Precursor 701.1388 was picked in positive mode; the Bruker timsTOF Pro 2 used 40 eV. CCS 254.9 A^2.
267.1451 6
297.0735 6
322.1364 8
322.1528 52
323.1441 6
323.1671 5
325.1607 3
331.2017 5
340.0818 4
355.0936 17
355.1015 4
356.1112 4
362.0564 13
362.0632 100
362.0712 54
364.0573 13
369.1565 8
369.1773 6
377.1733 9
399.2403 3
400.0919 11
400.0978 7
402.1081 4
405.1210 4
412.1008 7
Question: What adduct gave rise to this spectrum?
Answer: [2M+Na]+
Question: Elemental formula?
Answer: C13H16F3NO4S
